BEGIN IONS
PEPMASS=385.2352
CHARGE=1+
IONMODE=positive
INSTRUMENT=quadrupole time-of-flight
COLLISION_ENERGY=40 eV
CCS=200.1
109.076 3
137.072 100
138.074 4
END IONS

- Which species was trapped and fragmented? [M+H]+
- What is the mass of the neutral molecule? 384.2274
- Anyone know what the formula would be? C20H28N6O2
- Major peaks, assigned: 137.072 C7H9N2O+
- What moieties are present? amide; pyrrolidine; imidazole; pyrazole
- Enter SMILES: CCc1nn(C)cc1C(=O)N1CC(CNC(=O)C2CC2)C(c2cncn2C)C1
